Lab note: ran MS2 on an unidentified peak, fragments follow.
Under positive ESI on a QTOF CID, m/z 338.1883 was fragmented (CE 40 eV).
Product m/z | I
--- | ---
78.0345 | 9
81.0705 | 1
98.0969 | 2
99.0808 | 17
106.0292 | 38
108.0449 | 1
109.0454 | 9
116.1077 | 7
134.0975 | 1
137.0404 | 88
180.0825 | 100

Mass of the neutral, [M+H]+ basis: 338.1883 - 1.0073 = 337.1810 Da
Of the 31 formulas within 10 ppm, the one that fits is C17H24FN3O3 (+2.5 ppm, RDBE 7).
Major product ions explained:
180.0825 C10H11FNO+, loss of C7H14N2O2
137.0404 C8H6FO+, loss of C9H19N3O2
116.1077 C6H14NO+, loss of C11H11FN2O2
109.0454 C7H6F+, loss of C10H19N3O3; fluorobenzyl
106.0292 C6H4NO+, loss of C11H21FN2O2
99.0808 C6H11O+, loss of C11H14FN3O2
Substructure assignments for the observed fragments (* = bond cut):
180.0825 *CCNC(=O)c1ccc(C)c(F)c1
137.0404 *C(=O)c1ccc(C)c(F)c1
116.1077 *NC(C)C1CCCO1
109.0454 *c1ccc(C)c(F)c1
On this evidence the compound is 3-fluoro-4-methyl-N-[2-({[1-(oxolan-2-yl)ethyl]carbamoyl}amino)ethyl]benzamide (C17H24FN3O3), SMILES Cc1ccc(C(=O)NCCNC(=O)NC(C)C2CCCO2)cc1F.
Stereo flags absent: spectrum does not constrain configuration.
